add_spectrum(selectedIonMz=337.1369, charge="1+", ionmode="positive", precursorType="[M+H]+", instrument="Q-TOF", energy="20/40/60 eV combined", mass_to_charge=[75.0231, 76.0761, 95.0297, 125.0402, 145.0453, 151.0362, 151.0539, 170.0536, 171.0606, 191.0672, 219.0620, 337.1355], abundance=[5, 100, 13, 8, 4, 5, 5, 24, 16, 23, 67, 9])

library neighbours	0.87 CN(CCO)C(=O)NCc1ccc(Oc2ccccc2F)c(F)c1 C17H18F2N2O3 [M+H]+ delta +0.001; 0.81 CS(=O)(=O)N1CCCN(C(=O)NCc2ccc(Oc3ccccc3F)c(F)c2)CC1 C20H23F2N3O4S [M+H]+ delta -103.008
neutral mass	336.1285
candidate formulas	C11H24Cl2F2N4O (+0.3 ppm), C17H18F2N2O3 (+3.2 ppm), C12H24F4N2S2 (-6.2 ppm), C20H17FN2O2 (+6.6 ppm), C11H23ClF2N2O5 (+9.7 ppm); 63 CHNOPSFCl formulas within 10 ppm
formula	C17H18F2N2O3
precursor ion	C17H19F2N2O3+
fragments	219.0620 C13H9F2O+, 191.0672 C12H9F2+, 171.0606 C12H8F+, 125.0402 C7H6FO+, 95.0297 C6H4F+, 76.0761 C3H10NO+, 75.0231 C6H3+
groups	alcohol; urea; benzene ring; aryl fluoride
smiles	c1(Oc2ccc(CNC(=O)NC(C)CO)cc2F)ccccc1F
